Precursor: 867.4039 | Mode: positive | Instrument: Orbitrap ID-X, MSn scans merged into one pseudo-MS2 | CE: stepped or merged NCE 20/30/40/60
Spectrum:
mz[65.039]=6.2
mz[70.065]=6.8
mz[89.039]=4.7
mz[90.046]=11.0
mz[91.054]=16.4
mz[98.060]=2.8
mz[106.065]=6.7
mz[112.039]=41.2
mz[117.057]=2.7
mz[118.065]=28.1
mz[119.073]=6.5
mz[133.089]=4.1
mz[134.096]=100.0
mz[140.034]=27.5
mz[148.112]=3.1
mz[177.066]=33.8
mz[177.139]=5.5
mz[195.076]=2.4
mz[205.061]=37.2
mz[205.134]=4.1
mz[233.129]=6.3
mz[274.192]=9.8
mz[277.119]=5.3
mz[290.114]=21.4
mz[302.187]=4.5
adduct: [M+H]+
fragments: 134.096 C9H12N+, 119.073 C8H9N+, 118.065 C8H8N+, 91.054 C7H7+, 70.065 C4H8N+
formula: C45H54N8O10
class: Depsipeptides
groups: lactone, amide, lactam, ketone, aniline nitrogen, benzene ring, pyridine
smiles: CCC1NC(=O)C(NC(=O)c2ncccc2O)C(C)OC(=O)C(c2ccccc2)NC(=O)C2CC(=O)CCN2C(=O)C(Cc2ccc(N(C)C)cc2)N(C)C(=O)C2CCCN2C1=O
name: Pristinamycin IA
